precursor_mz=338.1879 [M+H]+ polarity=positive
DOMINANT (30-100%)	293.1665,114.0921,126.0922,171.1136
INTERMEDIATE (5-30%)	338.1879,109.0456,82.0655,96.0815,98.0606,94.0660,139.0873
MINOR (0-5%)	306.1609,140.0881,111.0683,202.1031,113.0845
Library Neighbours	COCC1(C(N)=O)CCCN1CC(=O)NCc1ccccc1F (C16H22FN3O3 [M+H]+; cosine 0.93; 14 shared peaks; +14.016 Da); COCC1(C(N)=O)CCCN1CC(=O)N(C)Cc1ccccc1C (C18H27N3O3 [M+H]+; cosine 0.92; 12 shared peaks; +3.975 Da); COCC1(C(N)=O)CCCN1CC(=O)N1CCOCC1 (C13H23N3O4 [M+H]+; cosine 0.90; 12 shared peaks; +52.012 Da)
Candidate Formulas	C17H24FN3O3 (+1.3 ppm), C15H29FNO4P (-3.6 ppm), C16H29ClFNO3 (-4.1 ppm); 28 CHNOPSFCl formulas within 10 ppm
Formula	C17H24FN3O3
Neutral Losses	CH3NO (formamide (or NH3 + CO)) to 293.1665
Smiles	COCC1(C(N)=O)CCCN1CC(=O)N(C)Cc1ccccc1F
Instrument	Bruker timsTOF Pro 2
Collision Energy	stepped 20/40/60 eV
Ccs	176.9
